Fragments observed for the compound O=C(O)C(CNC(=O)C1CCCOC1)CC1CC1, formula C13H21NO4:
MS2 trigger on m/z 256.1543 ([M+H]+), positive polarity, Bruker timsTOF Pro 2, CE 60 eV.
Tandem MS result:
# 0-5%
69.034	70.065	84.046	92.049	97.054	108.081
# 5-30%
65.038	85.065	93.057	94.047	96.043
# 30-100%
67.055	77.039	79.055	81.070
Ion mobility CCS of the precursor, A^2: 159.0
